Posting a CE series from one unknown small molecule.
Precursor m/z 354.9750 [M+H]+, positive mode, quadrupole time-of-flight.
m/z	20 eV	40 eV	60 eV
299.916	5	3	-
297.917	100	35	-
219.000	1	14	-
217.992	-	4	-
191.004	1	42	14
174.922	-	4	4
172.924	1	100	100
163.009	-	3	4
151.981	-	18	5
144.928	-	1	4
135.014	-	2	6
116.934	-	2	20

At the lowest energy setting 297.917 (C10H5BrNO3S+) is the base peak; at the highest, 172.924 (C5H2BrO2+) is.
Fragment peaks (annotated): 297.917 C10H5BrNO3S+, 172.924 C5H2BrO2+, 151.981 C6H2NO2S+, 116.934 C3H2Br+
Candidate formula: C13H11BrN2O3S
What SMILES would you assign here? O=C(Nc1sccc1C(=O)NC1CC1)c1ccc(Br)o1
